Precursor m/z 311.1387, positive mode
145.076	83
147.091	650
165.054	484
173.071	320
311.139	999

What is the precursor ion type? [M+H]+. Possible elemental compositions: C18H18N2O3 (-1.0 ppm), C9H20FN6O3P (-1.4 ppm), C14H22F3O2P (+1.5 ppm), C10H20ClFN6O2 (-2.0 ppm), C11H18N8OS (-3.2 ppm); 21 CHNOPSFCl formulas within 5 ppm. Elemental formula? C18H18N2O3. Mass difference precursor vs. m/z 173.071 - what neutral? C8H10O2. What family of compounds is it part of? Organic oxygen compounds / Organooxygen compounds. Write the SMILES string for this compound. n1c(CC(=O)c2cc(CC)c(O)cc2O)n(C)c2ccccc12. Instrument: Orbitrap ID-X. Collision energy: NCE 20/45/60 merged.
